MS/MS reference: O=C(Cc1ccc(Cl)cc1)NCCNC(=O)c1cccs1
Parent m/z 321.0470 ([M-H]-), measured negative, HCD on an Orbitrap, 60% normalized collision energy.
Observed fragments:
(41.9980, 62) (CNO-)
(82.9954, 100) (C4H3S-)
(85.0400, 13)
(125.0155, 9)
(150.9947, 10)
